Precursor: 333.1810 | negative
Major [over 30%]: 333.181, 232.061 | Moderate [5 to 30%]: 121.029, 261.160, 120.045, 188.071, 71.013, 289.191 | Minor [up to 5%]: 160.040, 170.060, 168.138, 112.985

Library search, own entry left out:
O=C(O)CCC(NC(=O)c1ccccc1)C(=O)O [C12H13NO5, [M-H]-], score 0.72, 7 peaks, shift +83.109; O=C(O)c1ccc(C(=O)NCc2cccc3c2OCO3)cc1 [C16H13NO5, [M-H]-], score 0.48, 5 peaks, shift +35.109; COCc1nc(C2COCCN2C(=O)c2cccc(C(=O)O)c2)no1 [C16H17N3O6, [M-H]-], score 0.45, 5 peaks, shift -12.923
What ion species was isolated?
[M-H]-
Neutral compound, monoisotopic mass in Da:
334.1893
Formulas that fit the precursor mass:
C12H27N6O3P (+0.2 ppm), C13H27ClN6O2 (-0.4 ppm), C18H26N2O4 (-2.9 ppm), C18H32ClFS (-4.3 ppm), C11H26N8O2S (-5.0 ppm); 13 CHNOPSFCl formulas within 5 ppm
So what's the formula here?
C18H26N2O4
What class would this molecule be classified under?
Organic acids and derivatives > Carboxylic acids and derivatives > Amino acids, peptides, and analogues
Compound:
proglumide
Can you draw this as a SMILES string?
CCCN(CCC)C(=O)C(CCC(=O)O)NC(=O)c1ccccc1
MS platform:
Orbitrap ID-X
Which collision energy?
NCE 20
